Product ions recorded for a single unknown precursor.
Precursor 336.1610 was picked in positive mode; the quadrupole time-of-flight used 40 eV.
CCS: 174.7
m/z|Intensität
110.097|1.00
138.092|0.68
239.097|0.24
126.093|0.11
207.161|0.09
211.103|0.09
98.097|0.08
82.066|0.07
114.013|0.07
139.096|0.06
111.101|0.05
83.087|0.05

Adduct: [M+H]+
Formula: C14H21N7OS
Name: 2-{2-[(3,5-dimethyl-1H-1,2,4-triazol-1-yl)methyl]piperidin-1-yl}-N-(1,3,4-thiadiazol-2-yl)acetamide
Smiles: Cc1nc(C)n(CC2CCCCN2CC(=O)Nc2nncs2)n1
